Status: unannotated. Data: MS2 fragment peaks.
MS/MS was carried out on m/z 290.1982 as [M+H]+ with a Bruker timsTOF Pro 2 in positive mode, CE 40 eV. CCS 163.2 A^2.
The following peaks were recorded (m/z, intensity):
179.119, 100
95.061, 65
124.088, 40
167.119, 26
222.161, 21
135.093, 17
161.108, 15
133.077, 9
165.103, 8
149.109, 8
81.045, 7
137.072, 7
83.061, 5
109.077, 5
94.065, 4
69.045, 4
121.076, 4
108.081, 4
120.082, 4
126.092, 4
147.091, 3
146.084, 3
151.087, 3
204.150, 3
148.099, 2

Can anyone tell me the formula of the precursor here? C15H24N5O+. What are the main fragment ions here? 222.161 C12H20N3O+, 179.119 C10H15N2O+, 167.119 C9H15N2O+, 124.088 C6H10N3+, 95.061 C5H7N2+. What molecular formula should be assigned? C15H23N5O. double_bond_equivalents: 7. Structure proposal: C(CNCC1CCCOC1c1ccnn1C)n1ccnc1. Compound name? [2-(1H-imidazol-1-yl)ethyl]({[(2R,3S)-2-(1-methyl-1H-pyrazol-5-yl)oxan-3-yl]methyl})amine.
